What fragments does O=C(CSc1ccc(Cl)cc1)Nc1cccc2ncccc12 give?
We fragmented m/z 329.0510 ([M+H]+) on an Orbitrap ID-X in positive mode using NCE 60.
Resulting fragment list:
- 185.0709;100 = C11H9N2O+
- 143.0728;9
- 157.0759;7 = C10H9N2+
- 144.0681;5 = C9H8N2+
- 145.0758;5 = C9H9N2+
